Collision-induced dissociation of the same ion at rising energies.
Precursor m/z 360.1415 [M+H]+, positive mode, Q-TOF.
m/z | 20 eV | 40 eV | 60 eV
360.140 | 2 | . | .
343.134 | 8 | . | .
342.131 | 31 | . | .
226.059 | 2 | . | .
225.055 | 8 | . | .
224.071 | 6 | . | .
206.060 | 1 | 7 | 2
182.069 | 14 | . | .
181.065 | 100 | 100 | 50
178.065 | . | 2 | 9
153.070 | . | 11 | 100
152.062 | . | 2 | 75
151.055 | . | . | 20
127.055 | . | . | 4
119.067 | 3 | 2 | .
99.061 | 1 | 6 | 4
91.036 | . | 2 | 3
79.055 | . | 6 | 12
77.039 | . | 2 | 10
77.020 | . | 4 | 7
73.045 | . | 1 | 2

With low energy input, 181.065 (C13H9O+) is the prominent product ion; with high energy input, 153.070 (C12H9+) is.
- Write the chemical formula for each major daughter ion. 342.131 C20H18F2NO2+, 181.065 C13H9O+, 153.070 C12H9+, 152.062 C12H8+, 79.055 C6H7+, 77.039 C6H5+
- Deduce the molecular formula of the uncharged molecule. C20H19F2NO3
- SMILES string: FC1(F)C(CNC(=O)c2ccccc2-c2ccccc2C(=O)O)C1(C)C
